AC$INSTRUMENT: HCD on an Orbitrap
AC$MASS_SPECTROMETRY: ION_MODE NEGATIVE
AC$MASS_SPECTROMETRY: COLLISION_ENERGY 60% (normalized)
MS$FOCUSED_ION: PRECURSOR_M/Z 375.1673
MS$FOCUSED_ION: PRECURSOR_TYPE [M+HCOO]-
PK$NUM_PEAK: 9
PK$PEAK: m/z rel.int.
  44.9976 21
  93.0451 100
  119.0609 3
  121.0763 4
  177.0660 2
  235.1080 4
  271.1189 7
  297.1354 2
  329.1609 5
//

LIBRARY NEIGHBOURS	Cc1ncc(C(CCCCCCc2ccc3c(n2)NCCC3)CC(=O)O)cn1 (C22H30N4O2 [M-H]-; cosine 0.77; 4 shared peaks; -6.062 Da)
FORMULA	C17H22N4O3
FRAGMENTS	329.1609 C17H21N4O3-; 271.1189 C14H15N4O2-; 93.0451 C5H5N2-
RDBE	9
SMILES	COCCOc1cc(CNC(=O)C2CCc3nc[nH]c3C2)ccn1
